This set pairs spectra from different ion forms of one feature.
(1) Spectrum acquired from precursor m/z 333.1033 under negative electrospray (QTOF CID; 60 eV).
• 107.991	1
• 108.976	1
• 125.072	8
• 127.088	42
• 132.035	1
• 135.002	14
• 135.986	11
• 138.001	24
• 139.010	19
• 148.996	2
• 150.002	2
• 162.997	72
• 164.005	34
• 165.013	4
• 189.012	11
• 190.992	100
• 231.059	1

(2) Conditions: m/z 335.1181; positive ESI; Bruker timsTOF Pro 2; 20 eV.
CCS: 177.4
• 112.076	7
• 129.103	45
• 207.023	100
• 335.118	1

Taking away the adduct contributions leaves 334.1106 from 333.1033 as [M-H]-, 334.1108 from 335.1181 as [M+H]+.
Molecular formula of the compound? C15H18N4O3S. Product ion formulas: from the [M+H]+ precursor, 207.023 C9H7N2O2S+; 129.103 C6H13N2O+; 112.076 C6H10NO+. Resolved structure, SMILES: COc1cccc2sc(NC(=O)N3CCC(C(N)=O)CC3)nc12.
